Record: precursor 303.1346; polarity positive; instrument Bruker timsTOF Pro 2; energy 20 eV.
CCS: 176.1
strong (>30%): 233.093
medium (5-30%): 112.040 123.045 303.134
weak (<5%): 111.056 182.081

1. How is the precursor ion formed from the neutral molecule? [M+H]+
2. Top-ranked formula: C16H18N2O4
3. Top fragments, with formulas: 233.093 C12H13N2O3+, 123.045 C7H7O2+
4. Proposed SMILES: Cc1cc(C(=O)Nc2ccnc(OC3CCOC3)c2)c(C)o1
